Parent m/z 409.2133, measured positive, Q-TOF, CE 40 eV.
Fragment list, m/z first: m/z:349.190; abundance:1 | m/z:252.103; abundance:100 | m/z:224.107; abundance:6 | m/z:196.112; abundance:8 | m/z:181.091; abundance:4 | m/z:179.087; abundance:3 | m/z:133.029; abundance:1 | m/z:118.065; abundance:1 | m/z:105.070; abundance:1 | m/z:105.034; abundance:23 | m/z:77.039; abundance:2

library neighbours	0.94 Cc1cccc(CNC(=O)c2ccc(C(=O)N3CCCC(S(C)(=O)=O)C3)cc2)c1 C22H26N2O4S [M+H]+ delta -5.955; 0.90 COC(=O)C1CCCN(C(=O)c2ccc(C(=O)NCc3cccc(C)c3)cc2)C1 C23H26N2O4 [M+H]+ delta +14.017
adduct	[M+H]+
formula	C24H28N2O4
fragments	252.103 C16H14NO2+, 224.107 C15H14NO+, 196.112 C14H14N+, 181.091 C13H11N+, 105.034 C7H5O+
diagnostic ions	105.034 = benzoyl
smiles	COC(=O)C1(C)CN(C(=O)c2ccc(C(=O)NCc3cccc(C)c3)cc2)CC1C
